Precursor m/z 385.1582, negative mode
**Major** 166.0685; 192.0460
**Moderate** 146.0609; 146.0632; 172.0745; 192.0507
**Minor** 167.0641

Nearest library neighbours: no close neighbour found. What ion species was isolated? [M+HCOO]-. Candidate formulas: C17H22F2N2O3 (+0.4 ppm), C10H25N6O5P (-7.1 ppm), C17H22F6 (-7.6 ppm); 44 CHNOPSFCl formulas within 10 ppm. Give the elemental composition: C17H22F2N2O3. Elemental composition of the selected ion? C18H23F2N2O5-. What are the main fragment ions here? 166.0685 C6H10F2NO2-, 146.0632 C6H9FNO2-, 146.0609 C9H8NO-. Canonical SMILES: CCN1C(=O)COC(C(=O)NCCC(C)(F)F)C1c1ccccc1. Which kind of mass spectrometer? Bruker timsTOF Pro 2. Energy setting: 20 eV. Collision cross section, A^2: 185.6.
